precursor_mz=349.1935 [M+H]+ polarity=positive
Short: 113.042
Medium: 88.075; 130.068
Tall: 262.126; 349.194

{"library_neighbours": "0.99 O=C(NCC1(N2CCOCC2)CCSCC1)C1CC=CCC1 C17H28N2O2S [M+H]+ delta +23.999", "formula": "C19H28N2O2S", "rdbe": "7", "groups": "amide; tertiary amine; thioether; benzene ring; morpholine", "smiles": "Cc1cccc(CC(=O)NCC2(N3CCOCC3)CCSCC2)c1", "instrument": "Orbitrap ID-X", "collision_energy": "NCE 20%"}
